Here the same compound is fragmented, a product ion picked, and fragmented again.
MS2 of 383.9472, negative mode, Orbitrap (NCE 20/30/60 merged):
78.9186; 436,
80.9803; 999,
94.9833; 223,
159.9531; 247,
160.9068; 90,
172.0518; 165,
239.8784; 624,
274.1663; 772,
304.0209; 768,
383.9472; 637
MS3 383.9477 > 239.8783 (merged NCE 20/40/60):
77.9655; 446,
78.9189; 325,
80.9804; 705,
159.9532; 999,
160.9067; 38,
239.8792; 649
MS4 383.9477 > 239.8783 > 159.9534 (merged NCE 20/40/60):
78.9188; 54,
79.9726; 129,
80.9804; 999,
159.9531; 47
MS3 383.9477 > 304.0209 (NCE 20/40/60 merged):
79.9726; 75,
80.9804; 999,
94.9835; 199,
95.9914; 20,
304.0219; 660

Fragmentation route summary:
C13H11BrN3O2S2- -(C9H8N2)-> C4H3BrNO2S2- -(BrH)-> C4H2NO2S2-
C13H11BrN3O2S2- -(BrH)-> C13H10N3O2S2-
Precursor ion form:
[M-H]-
Formula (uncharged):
C13H12BrN3O2S2
Best-matching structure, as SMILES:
O=S(=O)(NCCc1c[nH]c2ncccc12)c1ccc(Br)s1
Compound:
5-BROMO-N-(2-{1H-PYRROLO[2,3-B]PYRIDIN-3-YL}ETHYL)THIOPHENE-2-SULFONAMIDE
